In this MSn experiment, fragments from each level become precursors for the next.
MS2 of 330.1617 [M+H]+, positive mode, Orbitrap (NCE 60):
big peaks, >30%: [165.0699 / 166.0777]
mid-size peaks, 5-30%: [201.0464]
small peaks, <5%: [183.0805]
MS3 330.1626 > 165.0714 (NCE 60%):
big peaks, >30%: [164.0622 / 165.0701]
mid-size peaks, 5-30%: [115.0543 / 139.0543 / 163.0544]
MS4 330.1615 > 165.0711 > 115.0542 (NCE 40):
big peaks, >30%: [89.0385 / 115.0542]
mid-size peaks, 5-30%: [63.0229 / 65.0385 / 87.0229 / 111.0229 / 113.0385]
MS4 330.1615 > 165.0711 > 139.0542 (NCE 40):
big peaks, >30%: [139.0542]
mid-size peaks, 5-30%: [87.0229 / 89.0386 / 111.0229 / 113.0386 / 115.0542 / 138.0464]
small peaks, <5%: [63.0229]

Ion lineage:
C20H25ClNO+ -(C7H16ClNO)-> C13H9+ -(C4H2)-> C9H7+
C20H25ClNO+ -(C7H16ClNO)-> C13H9+ -(C2H2)-> C11H7+
What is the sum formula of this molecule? C20H24ClNO. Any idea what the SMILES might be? Clc1ccc(C(OCCN2CCCCC2)c2ccccc2)cc1. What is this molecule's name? cloperastine.
